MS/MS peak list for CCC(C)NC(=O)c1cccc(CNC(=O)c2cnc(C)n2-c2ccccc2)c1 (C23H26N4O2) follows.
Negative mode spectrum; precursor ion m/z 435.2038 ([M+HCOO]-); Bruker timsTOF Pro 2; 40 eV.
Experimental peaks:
389.200 999 C23H25N4O2-
297.148 166
296.140 213 C17H18N3O2-
281.167 358
231.114 639 C13H15N2O2-
182.098 172
157.078 261 C10H9N2-
81.046 79 C4H5N2-
